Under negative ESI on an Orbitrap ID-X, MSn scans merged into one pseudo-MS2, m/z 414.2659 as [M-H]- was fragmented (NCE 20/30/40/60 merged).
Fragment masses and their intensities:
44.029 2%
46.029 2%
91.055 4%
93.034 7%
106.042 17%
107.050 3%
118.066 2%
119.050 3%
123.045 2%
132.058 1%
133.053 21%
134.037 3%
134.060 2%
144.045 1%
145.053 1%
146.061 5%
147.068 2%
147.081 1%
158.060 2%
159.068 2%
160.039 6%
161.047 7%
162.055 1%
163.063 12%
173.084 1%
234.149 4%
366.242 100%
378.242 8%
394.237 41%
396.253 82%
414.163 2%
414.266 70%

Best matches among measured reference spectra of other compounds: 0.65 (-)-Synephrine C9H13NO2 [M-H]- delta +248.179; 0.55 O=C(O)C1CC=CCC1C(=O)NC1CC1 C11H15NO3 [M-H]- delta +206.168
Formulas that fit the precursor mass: C18H37N7O2S (+0.6 ppm), C25H37NO4 (+2.2 ppm), C20H38ClN5O2 (+4.3 ppm); 17 CHNOPSFCl formulas within 5 ppm
Candidate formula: C25H37NO4
Q: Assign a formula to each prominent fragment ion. 396.253 C25H34NO3-; 366.242 C24H32NO2-; 133.053 C8H7NO-
From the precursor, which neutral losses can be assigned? H2O (water) to 396.253
Molecule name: salmeterol
2D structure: OCc1cc(C(O)CNCCCCCCOCCCCc2ccccc2)ccc1O
